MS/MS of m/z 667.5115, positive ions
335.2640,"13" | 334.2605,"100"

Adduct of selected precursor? [2M+H]+
Elemental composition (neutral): C18H31N5O
What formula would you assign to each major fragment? 334.2605 C18H32N5O+
Which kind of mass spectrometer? Bruker timsTOF Pro 2
Collision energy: 20 eV
Collision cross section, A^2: 266.4
